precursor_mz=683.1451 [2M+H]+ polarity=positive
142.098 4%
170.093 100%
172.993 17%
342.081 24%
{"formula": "C15H17Cl2N3O2", "fragments": "172.993 C8H7Cl2+; 170.093 C7H12N3O2+; 142.098 C6H12N3O+", "smiles": "CC(c1ccc(Cl)c(Cl)c1)N1CCN2C(=O)C(=O)NCC2C1", "instrument": "Bruker timsTOF Pro 2", "collision_energy": "40 eV", "ccs": "257.1"}
